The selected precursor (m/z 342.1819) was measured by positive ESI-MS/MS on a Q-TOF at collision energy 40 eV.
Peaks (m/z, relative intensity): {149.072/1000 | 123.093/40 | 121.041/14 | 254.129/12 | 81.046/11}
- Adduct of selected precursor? [M+H]+
- Exact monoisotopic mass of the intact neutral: 341.1739
- Formula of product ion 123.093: C7H11N2+
- Anyone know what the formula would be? C19H23N3O3
- Functional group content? ester; amide; methoxy; benzene ring; pyrazole
- Give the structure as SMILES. COC(=O)C(C)Cc1ccc(NC(=O)c2cnn3c2CCCC3)cc1
